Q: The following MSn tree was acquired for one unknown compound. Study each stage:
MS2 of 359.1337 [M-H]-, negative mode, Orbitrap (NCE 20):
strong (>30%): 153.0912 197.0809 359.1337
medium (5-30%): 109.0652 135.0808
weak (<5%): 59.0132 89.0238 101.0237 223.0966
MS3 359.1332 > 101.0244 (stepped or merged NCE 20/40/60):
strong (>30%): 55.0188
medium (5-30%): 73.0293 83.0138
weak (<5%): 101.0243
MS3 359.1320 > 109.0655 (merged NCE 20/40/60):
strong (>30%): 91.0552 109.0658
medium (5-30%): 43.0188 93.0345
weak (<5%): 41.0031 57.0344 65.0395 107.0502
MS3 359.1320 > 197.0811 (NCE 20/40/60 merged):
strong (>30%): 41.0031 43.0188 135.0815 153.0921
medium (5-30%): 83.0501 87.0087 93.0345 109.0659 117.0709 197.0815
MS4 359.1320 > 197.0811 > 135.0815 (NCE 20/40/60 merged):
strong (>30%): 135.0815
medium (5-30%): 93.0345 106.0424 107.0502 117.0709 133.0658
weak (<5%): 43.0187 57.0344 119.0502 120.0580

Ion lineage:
C16H23O9- -(C12H18O6)-> C4H5O3-
C16H23O9- -(C9H14O8)-> C7H9O-
C16H23O9- -(C6H10O5)-> C10H13O4- -(CH2O3)-> C9H11O-
FORMULA: C16H24O9
NP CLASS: Terpenoids > Monoterpenoids
SMILES: CC1CCC2C(C(=O)O)=COC(OC3OC(CO)C(O)C(O)C3O)C12
NAME: 8-Epideoxyloganic acid
REPORTED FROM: Argylia radiata, Nepeta cataria and 6 more
